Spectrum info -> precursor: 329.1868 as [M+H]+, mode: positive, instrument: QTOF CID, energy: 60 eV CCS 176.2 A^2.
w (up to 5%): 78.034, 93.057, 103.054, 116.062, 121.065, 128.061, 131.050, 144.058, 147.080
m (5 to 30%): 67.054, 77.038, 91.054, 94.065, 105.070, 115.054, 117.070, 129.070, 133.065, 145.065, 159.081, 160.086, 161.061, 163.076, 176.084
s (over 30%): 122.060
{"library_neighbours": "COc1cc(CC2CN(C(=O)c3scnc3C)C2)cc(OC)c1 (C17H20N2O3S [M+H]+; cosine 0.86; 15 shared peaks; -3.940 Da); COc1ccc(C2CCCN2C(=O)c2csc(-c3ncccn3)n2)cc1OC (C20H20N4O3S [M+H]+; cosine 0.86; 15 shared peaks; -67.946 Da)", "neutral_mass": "328.1787", "candidate_formulas": "C13H30Cl2N4O (-0.4 ppm), C19H24N2O3 (+2.5 ppm), C9H22F2N8O3 (+3.7 ppm), C19H24F4 (-5.8 ppm); 39 CHNOPSFCl formulas within 10 ppm", "formula": "C19H24N2O3", "fragments": "145.065 C10H9O+, 122.060 C7H8NO+, 94.065 C6H8N+", "diagnostic_ions": "91.054 = benzyl/tropylium; 77.038 = phenyl", "groups": "amide; methoxy; benzene ring", "smiles": "COc1cc2c(cc1OC)CCN(C(=O)c1ccc(C)n1C)CC2", "name": "3-(1,5-dimethyl-1H-pyrrole-2-carbonyl)-7,8-dimethoxy-2,3,4,5-tetrahydro-1H-3-benzazepine"}
